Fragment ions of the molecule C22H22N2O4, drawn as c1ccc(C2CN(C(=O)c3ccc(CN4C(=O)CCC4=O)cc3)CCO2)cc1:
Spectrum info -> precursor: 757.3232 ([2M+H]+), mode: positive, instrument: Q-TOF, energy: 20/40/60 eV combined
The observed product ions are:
<moz>379.166 216.065 260.091 193.101</moz>
<ab>100 36 7 4</ab>
<label>"C22H23N2O4+" "C12H10NO3+" "C14H14NO4+" ""</label>
CCS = 268.2
